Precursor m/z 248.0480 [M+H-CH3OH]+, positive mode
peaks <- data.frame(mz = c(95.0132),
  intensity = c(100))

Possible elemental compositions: C7H14ClN7OS (+0.1 ppm), C15H9F4N (-0.6 ppm), C14H14ClNO3 (+2.6 ppm), C8H9N9OS (+6.7 ppm), C17H10FNO2 (-9.4 ppm); 41 CHNOPSFCl formulas within 10 ppm
Determine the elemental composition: C14H14ClNO3
Structure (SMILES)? COC(CNC(=O)c1ccoc1)c1cccc(Cl)c1
MS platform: Bruker timsTOF Pro 2
Energy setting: 40 eV
Collision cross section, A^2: 154.1
